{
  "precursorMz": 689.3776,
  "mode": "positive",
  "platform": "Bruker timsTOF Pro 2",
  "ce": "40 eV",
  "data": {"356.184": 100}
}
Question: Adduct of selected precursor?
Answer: [2M+Na]+
Question: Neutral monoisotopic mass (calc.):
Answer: 333.1940
Question: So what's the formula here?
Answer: C19H27NO4
